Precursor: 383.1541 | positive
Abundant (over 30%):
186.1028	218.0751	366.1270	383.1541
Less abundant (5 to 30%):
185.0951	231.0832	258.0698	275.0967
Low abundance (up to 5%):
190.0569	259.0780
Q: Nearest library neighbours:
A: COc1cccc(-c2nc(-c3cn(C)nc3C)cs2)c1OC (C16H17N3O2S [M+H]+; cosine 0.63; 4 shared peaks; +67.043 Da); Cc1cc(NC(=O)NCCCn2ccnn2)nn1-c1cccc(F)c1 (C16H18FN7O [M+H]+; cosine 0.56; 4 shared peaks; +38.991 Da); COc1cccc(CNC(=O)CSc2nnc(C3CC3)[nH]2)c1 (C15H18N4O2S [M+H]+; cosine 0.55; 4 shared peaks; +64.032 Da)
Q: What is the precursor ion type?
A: [M+H]+
Q: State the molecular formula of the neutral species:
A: C20H22N4O2S
Q: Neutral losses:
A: H3N (ammonia) to 366.1270
Q: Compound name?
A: A2ti-1
Q: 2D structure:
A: n1nc(SCC(N)=O)n(-c2ccccc2CC)c1COc1ccccc1C
Q: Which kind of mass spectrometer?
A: Orbitrap ID-X
Q: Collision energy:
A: NCE 20
